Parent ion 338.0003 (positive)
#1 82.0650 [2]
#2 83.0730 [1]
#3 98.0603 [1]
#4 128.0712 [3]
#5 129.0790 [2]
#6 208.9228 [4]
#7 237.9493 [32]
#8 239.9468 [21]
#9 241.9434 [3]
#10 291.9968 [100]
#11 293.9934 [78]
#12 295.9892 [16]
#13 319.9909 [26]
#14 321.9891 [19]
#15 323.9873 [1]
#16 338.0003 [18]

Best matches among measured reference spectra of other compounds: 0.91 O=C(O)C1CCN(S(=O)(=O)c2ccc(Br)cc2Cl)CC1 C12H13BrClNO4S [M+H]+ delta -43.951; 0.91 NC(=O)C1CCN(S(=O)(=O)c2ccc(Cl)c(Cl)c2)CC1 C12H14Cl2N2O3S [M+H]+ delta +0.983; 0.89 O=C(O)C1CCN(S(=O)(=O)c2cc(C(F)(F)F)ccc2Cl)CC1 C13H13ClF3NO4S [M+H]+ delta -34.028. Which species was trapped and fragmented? [M+H]+. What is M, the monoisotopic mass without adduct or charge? 336.9942. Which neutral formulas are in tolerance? C13H5ClF5NO2 (+0.4 ppm), C12H6ClFN5O2P (-0.4 ppm), C12H13Cl2NO4S (-3.6 ppm), C7H10ClF2N3O6S (-4.9 ppm); 98 CHNOPSFCl formulas within 10 ppm. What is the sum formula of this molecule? C12H13Cl2NO4S. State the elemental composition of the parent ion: C12H14Cl2NO4S+. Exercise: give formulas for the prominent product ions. 319.9909 C12H12Cl2NO3S+; 291.9968 C11H12Cl2NO2S+; 237.9493 C7H6Cl2NO2S+; 208.9228 C6H3Cl2O2S+. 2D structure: Clc1cc(Cl)cc(S(=O)(=O)N2CCC(C(=O)O)CC2)c1. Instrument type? Bruker timsTOF Pro 2. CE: 20 eV. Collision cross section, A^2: 168.4.
